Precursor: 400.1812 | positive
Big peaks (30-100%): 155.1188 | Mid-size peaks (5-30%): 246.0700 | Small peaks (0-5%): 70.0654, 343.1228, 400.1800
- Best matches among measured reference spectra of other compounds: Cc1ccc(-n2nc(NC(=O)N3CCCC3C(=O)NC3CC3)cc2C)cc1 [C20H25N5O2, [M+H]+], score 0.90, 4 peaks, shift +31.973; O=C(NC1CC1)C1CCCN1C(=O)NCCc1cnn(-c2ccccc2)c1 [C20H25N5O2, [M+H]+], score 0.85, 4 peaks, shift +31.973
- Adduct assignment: [M+H]+
- If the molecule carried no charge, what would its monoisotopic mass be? 399.1729
- Suggest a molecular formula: C20H25N5O2S
- Which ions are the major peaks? 343.1228 C17H19N4O2S+, 246.0700 C12H12N3OS+, 155.1188 C8H15N2O+, 70.0654 C4H8N+
- Are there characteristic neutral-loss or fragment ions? 70.0654 = pyrrolinium (proline/pyrrolidine immonium)
- Annotated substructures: amide; urea; benzene ring; pyrrolidine
- Structural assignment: CC(C)(c1ccccc1)c1nnc(NC(=O)N2CCCC2C(=O)NC2CC2)s1
- Which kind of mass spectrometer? Bruker timsTOF Pro 2
- CE: 20 eV
- Collision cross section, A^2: 203.0
